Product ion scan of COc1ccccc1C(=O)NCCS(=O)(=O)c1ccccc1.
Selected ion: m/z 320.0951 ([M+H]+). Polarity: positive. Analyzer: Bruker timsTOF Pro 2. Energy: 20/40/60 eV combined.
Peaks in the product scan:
77.0389 = 197; 92.0263 = 64; 135.0450 = 999; 320.0953 = 23
